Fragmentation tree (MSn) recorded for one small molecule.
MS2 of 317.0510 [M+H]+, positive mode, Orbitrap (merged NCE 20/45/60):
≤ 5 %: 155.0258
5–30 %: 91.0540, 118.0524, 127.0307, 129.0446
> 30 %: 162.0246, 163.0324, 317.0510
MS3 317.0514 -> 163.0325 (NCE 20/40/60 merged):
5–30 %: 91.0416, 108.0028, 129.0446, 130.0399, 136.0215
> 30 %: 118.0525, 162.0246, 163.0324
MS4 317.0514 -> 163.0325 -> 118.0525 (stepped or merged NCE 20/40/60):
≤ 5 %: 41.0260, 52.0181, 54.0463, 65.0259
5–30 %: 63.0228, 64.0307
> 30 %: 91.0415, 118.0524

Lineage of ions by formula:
C16H14ClN2OS+ -(C8H7ClO)-> C8H7N2S+ -(CHS)-> C7H6N2+
1. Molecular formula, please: C16H13ClN2OS
2. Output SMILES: n1cnc2ccccc2c1SCCOc1ccc(Cl)cc1
